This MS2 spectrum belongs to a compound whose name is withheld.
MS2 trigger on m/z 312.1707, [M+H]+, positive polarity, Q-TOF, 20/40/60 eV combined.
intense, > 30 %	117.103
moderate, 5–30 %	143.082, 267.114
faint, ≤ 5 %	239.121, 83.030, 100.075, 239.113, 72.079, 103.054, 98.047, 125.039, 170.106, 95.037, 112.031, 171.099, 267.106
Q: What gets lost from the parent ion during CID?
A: C2H7N (dimethylamine or ethylamine) to 267.114
Q: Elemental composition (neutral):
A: C15H22FN3O3
Q: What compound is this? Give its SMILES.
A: CCNC(=O)C(C)NC(=O)NC(C)COc1ccc(F)cc1
